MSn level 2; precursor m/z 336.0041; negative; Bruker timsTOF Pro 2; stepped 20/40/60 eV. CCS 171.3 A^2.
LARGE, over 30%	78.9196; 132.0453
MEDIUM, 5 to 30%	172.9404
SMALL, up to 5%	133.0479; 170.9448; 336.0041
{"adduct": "[M-H]-", "formula": "C15H13BrFNO2", "fragments": "172.9404 C6H3BrF-, 132.0453 C8H6NO-, 78.9196 Br-", "smiles": "O=C(Nc1ccc(CCO)cc1)c1c(F)cccc1Br"}
